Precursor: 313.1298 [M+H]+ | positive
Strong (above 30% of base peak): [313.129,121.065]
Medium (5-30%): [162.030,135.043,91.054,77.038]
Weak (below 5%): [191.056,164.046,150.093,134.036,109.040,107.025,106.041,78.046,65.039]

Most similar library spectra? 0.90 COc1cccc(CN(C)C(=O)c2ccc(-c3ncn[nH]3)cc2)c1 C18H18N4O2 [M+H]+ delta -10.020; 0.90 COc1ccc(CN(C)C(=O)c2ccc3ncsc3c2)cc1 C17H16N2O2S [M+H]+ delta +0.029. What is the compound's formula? C16H16N4O3. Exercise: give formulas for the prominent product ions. 162.030 C7H4N3O2+, 121.065 C8H9O+, 91.054 C7H7+. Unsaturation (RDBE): 11. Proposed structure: COc1cccc(CN(C)C(=O)c2cnc3[nH]c(=O)[nH]c3c2)c1. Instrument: Bruker timsTOF Pro 2. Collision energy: stepped 20/40/60 eV. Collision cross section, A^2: 176.9.
